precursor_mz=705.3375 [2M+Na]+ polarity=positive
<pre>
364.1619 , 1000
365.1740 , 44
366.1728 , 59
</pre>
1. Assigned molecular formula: C19H23N3O3
2. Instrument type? Bruker timsTOF Pro 2
3. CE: 20 eV
4. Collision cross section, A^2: 255.6
